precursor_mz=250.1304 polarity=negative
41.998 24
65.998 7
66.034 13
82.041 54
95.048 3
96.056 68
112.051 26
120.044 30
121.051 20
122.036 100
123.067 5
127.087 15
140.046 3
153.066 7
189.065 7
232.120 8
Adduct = [M-H]-
Formula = C11H17N5O2
Precursor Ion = C11H16N5O2-
Fragments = 122.036 C5H4N3O-; 120.044 C5H4N4-; 112.051 C4H6N3O-; 96.056 C4H6N3-; 82.041 C3H4N3-
Diagnostic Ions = 41.998 = cyanate
Groups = amide; piperidine
Smiles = Cc1nc(CC(=O)N2CCCCC2C(N)=O)n[nH]1
Instrument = Orbitrap ID-X
Collision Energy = NCE 60
